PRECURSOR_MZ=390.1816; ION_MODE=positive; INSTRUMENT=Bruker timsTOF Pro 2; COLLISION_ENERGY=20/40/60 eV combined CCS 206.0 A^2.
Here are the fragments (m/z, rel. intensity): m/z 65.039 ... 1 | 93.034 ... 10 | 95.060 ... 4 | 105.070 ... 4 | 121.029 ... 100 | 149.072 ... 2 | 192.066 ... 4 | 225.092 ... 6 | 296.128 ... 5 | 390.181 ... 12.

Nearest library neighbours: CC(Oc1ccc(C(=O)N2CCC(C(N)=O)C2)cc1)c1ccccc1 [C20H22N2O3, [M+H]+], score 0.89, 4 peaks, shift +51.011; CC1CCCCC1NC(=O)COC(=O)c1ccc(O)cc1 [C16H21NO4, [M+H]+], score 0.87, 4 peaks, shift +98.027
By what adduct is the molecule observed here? [M+H]+
Determine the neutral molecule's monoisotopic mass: 389.1739
Possible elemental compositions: C12H28FN5O6S (-0.3 ppm), C23H23N3O3 (+1.0 ppm), C14H32ClN3O5S (-2.0 ppm); 91 CHNOPSFCl formulas within 10 ppm
Determine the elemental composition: C23H23N3O3
Structure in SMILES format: CC(Oc1ccc(C(=O)NCCC(=O)Nc2cccnc2)cc1)c1ccccc1
